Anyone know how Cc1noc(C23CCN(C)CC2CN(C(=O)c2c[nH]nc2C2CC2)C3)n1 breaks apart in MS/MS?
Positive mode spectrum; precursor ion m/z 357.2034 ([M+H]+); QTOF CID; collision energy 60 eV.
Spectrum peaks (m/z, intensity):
107.0611 <1000> (C6H7N2+) | 80.0499 <970> | 135.0558 <364> (C7H7N2O+) | 96.0812 <239> (C6H10N+) | 180.1137 <102> (C9H14N3O+) | 94.0653 <91> (C6H8N+) | 108.0445 <68> (C6H6NO+) | 108.0813 <48> (C7H10N+) | 122.0603 <46> (C7H8NO+) | 192.1148 <46> (C10H14N3O+) | 152.0826 <36> (C7H10N3O+) | 151.0869 <34> (C8H11N2O+) | 139.0872 <27> (C7H11N2O+) | 223.1560 <25> (C11H19N4O+) | 221.1404 <25> (C11H17N4O+) | 123.0926 <25> (C7H11N2+) | 92.0370 <22> (C5H4N2+)
